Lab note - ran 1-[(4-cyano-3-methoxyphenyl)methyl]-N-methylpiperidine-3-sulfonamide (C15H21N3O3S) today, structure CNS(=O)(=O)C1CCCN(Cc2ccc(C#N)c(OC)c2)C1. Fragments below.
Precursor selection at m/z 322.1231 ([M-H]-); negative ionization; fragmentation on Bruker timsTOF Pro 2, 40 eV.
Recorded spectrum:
mz,intensity,formula
258.1597,3,
213.1051,4,C10H17N2OS-
131.0362,11,C8H5NO-
93.9978,100,CH4NO2S-
64.9714,29,HO2S-
63.9633,24,O2S-
Ion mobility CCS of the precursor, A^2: 173.1
